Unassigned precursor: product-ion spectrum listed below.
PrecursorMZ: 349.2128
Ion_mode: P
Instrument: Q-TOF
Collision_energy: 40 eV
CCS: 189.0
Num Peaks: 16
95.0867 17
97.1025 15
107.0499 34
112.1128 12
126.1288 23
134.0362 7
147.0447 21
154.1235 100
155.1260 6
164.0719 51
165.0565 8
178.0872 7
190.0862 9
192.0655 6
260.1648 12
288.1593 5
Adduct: [M+H]+
Neutral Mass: 348.2049
Precursor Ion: C19H29N2O4+
Fragments: 164.0719 C9H10NO2+; 154.1235 C9H16NO+; 107.0499 C7H7O+
Formula: C19H28N2O4
Rdbe: 7
Smiles: CC1CCC(NC(=O)COc2ccc(CC(=O)NCCO)cc2)CC1
Name: 2-(4-{[(2-hydroxyethyl)carbamoyl]methyl}phenoxy)-N-(4-methylcyclohexyl)acetamide
